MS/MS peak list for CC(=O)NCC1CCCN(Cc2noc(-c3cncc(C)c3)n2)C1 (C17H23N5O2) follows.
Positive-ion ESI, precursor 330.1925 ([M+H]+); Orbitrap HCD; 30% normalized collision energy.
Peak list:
58.065	388	C3H8N+
95.024	44	C4H3N2O+
96.080	50	C6H10N+
110.096	41	C7H12N+
137.071	117	C7H9N2O+
150.102	20	C8H12N3+
155.081	580
169.133	999	C9H17N2O+
180.113	26	C9H14N3O+
192.113	80
233.092	78
330.190	80
